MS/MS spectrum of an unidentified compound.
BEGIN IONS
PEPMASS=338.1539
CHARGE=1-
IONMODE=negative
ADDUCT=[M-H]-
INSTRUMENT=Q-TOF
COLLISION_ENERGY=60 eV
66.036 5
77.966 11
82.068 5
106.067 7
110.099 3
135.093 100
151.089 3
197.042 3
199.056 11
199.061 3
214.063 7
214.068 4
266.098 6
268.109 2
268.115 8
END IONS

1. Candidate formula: C16H25N3O3S
2. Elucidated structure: Cn1nc2c(c1S(=O)(=O)NC1C3CCOC3C1(C)C)CCCC2
